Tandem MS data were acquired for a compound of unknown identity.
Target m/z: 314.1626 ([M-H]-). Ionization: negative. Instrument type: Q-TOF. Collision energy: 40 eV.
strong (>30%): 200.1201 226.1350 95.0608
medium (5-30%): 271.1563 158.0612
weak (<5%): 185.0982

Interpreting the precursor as [M-H]- gives M = 314.1626 + 1.0073, i.e. 315.1699 Da.
10 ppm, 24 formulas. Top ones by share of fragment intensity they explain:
C16H21N5O2 +1.1 ppm, 100%
C13H22FN5O3 -2.5 ppm, 97%
C11H22ClN9 +3.8 ppm, 66%
C11H21F4N5O +5.2 ppm, 66%
C9H26N5O5P +8.6 ppm, 67%
C16H21N5O2 (+1.1 ppm, RDBE 9) gives the best fit to the product ions.
Assign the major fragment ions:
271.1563 C15H19N4O-, loss of isocyanic acid (CHNO)
226.1350 C14H16N3-, loss of C2H4N2O2
200.1201 C12H14N3-, loss of C4H6N2O2
158.0612 C10H8NO-, loss of C6H12N4O
95.0608 C5H7N2-, loss of C11H13N3O2
The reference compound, Cc1cc(C)n(Cc2cccc(NC(C)C(=O)NC(N)=O)c2)n1, has the formula C16H21N5O2.
